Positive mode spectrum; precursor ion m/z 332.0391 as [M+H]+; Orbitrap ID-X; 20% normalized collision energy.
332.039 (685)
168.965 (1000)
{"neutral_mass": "331.0320", "formula": "C15H14BrN3O", "precursor_ion": "C15H15BrN3O+", "fragments": "168.965 C7H6Br+", "smiles": "O=C(NCc1ccc(Br)cc1)c1cc2c(nn1)CCC2"}
